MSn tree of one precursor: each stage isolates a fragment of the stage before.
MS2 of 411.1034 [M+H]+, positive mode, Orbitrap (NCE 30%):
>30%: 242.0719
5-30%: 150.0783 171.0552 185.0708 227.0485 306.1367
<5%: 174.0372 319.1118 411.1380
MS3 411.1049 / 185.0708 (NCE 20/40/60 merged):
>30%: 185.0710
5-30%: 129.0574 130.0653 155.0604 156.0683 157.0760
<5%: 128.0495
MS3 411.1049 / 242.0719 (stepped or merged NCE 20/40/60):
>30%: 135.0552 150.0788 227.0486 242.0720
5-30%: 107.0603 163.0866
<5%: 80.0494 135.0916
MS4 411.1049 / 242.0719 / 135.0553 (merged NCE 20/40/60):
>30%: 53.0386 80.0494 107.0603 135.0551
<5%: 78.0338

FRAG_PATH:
C18H23N2O5S2+, minus C8H9O2S gives C10H14N2O3S+, minus C3H7O2S gives C7H7N2O+
Question: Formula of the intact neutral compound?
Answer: C18H22N2O5S2
Question: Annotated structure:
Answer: N(c1cc(N2CCCS2(=O)=O)ccc1OC)S(=O)(=O)c1ccc(C)cc1C
